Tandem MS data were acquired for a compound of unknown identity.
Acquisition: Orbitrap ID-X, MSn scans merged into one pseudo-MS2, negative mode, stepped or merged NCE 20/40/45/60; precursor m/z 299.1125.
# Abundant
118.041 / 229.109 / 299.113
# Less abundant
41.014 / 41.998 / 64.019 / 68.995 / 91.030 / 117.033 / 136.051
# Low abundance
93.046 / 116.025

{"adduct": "[M-H]-", "formula": "C13H15F3N4O", "smiles": "CC(C)(C)C(NC(=O)c1ccnc2[nH]ncc12)C(F)(F)F"}
